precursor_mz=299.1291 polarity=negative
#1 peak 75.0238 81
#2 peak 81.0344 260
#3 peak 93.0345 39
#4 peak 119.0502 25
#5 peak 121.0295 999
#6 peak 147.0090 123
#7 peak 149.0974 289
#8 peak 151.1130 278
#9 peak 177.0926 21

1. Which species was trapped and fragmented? [M-H]-
2. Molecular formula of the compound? C18H20O4
3. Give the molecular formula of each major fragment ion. 151.1130 C10H15O-, 149.0974 C10H13O-, 147.0090 C8H3O3-, 121.0295 C7H5O2-, 93.0345 C6H5O-, 81.0344 C5H5O-, 75.0238 C6H3-
4. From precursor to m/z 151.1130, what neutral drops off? C8H4O3
5. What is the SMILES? O=C(O)c1ccccc1C(=O)OC1CC2CC1C1CCCC21
6. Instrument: Orbitrap ID-X
7. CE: 60% (normalized)
